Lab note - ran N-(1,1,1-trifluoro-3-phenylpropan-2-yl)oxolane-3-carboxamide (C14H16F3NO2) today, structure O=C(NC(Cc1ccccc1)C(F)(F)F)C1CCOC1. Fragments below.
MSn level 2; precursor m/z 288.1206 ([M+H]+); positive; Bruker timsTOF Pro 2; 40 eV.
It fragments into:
large [>30%]	109.0449; 173.0576
medium [5-30%]	69.0335; 71.0491; 99.0444; 153.0519; 178.0467; 190.0845
